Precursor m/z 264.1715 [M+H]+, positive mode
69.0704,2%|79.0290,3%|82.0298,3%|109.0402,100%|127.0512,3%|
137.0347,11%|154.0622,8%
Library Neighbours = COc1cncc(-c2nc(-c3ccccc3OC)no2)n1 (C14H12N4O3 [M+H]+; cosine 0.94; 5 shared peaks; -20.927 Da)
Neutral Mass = 263.1634
Candidate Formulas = C14H21N3O2 (+3.2 ppm), C13H26ClNO2 (-3.7 ppm), C9H22ClN7 (+6.5 ppm), C11H25N3O2S (-9.6 ppm); 8 CHNOPSFCl formulas within 10 ppm
Formula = C14H21N3O2
Groups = amide, methoxy
Smiles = COc1cncc(C(=O)NC2C(C)CCCC2C)n1
Instrument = Bruker timsTOF Pro 2
Collision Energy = 40 eV
Ccs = 162.9
